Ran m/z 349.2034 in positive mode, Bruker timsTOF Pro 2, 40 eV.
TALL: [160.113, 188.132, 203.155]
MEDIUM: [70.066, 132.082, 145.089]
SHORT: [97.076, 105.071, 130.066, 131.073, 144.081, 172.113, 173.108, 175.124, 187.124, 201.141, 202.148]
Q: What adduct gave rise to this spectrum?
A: [M+H]+
Q: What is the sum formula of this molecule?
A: C21H24N4O
Q: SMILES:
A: Cc1cccc(N2CCN(Cc3nnc(-c4ccccc4)o3)CC2)c1C
